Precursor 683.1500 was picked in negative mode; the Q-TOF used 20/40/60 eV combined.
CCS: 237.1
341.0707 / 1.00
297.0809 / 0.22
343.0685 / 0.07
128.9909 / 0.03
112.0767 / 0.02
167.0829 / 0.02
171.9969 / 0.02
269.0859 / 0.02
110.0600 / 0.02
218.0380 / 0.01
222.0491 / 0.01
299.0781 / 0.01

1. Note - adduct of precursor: [2M-H]-
2. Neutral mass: 342.0783
3. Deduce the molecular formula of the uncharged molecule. C15H16ClFN2O4
4. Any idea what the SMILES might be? CNC(=O)C1CCC(C(=O)O)N(C(=O)c2cc(F)cc(Cl)c2)C1
